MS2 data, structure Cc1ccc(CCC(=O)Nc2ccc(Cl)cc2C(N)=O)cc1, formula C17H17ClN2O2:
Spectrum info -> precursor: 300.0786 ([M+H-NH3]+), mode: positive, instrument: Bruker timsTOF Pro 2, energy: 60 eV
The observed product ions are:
77.039 52 C6H5+
79.054 42 C6H7+
91.055 4 C7H7+
103.054 31 C8H7+
105.070 100 C8H9+
204.082 3
Ion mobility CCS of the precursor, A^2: 164.7
